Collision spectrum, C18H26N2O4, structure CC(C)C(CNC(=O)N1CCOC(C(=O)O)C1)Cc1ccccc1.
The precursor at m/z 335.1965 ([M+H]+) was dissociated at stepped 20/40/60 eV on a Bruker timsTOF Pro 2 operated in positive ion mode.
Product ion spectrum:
86.0610 635
91.0548 163
105.0703 72
130.0504 27
132.0662 999
159.1174 20
204.1391 27
289.1916 30
335.1970 279
